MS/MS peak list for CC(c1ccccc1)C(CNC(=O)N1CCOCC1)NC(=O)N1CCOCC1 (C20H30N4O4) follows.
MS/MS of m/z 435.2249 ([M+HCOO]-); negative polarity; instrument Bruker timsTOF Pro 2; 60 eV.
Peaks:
#1 83.024=7 (C3H3N2O-)
#2 86.061=28 (C4H8NO-)
#3 112.040=2 (C5H6NO2-)
#4 129.064=15
#5 172.075=5 (C11H10NO-)
#6 187.089=12 (C11H11N2O-)
#7 196.073=100 (C8H10N3O3-)
CCS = 204.7
